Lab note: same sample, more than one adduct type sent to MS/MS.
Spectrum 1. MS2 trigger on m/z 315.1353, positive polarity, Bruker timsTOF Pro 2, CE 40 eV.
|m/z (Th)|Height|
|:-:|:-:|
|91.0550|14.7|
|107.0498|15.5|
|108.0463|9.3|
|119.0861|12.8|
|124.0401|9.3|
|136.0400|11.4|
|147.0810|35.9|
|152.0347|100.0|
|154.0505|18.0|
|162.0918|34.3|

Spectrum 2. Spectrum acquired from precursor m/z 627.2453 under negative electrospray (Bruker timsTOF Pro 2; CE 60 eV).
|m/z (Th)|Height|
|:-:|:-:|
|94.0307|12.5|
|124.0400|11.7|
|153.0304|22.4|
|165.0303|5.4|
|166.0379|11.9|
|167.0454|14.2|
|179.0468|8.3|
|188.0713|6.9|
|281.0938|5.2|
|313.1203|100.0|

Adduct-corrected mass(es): 314.1280 from 315.1353 as [M+H]+; 314.1263 from 627.2453 as [2M-H]-.
Formula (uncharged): C17H18N2O4. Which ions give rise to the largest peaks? from the [2M-H]- precursor, 313.1203 C17H17N2O4-, 167.0454 C7H7N2O3-, 153.0304 C6H5N2O3-, 124.0400 C6H6NO2-, 94.0307 C5H4NO-. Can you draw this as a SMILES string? c1(OC)cc(=O)[nH]cc1C(=O)N1CCCC1c1ccc(O)cc1.
